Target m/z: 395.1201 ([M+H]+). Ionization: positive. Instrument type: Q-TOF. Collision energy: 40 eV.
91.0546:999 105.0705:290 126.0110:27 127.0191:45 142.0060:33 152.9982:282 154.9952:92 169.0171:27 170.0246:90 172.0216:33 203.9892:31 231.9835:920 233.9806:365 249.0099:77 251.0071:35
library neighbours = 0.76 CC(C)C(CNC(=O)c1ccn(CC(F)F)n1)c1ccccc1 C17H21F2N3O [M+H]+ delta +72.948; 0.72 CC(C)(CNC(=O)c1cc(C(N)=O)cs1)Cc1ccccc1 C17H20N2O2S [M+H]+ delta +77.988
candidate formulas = C26H19O2P (+1.4 ppm), C19H23ClN2O3S (+2.6 ppm), C28H14N2O (+5.6 ppm), C19H20ClFN2O4 (+8.3 ppm); 183 CHNOPSFCl formulas within 10 ppm
formula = C19H23ClN2O3S
fragments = 231.9835 C8H7ClNO3S+, 105.0705 C8H9+, 91.0546 C7H7+
smiles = CC(C)C(CNC(=O)c1ccc(Cl)c(NS(C)(=O)=O)c1)c1ccccc1
